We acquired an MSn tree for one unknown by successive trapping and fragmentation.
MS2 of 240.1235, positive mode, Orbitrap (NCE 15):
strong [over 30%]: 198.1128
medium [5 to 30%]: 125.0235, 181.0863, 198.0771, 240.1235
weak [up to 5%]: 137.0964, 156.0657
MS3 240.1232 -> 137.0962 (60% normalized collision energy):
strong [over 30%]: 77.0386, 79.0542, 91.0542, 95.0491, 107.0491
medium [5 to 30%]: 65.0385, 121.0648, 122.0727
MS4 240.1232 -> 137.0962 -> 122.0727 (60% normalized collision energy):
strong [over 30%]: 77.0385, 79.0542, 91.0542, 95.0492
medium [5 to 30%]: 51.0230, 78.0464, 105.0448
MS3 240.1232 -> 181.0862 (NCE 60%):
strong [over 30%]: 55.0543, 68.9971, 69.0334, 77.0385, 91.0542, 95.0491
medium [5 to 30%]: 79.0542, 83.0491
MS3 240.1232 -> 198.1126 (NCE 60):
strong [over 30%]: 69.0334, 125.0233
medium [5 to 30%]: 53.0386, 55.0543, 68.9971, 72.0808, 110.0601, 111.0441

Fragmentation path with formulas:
C12H18NO4+ -(C3H5NO3)-> C9H13O+ -(CH3)-> C8H10O+
C12H18NO4+ -(C2H5NO)-> C10H13O3+
C12H18NO4+ -(C2H2O)-> C10H16NO3+
adduct: [M+H]+
formula: C12H17NO4
smiles: COc1cc(C(NC(C)=O)C(C)C)oc(=O)c1
name: Campyrone C
reported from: Aspergillus niger
